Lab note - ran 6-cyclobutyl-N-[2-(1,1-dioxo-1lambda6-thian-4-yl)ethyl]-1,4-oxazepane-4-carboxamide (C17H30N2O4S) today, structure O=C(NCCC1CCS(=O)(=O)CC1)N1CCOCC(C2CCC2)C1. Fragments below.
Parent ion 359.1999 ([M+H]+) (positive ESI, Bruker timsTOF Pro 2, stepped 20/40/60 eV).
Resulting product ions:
74.0610 (9); 95.0861 (6); 156.1392 (100); 182.1180 (5); 359.2006 (10)
CCS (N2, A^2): 179.4
